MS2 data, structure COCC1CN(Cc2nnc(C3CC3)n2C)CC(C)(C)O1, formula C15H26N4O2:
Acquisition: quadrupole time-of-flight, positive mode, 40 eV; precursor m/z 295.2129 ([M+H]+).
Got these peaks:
1) 84.0810(7%)
2) 85.0890(9%)
3) 88.0761(2%)
4) 98.0969(16%)
5) 100.0766(2%)
6) 112.1122(2%)
7) 114.0919(6%)
8) 116.0710(2%)
9) 122.0971(2%)
10) 127.0998(4%)
11) 129.0918(2%)
12) 140.1076(8%)
13) 144.1389(5%)
14) 157.1102(3%)
15) 172.1338(100%)
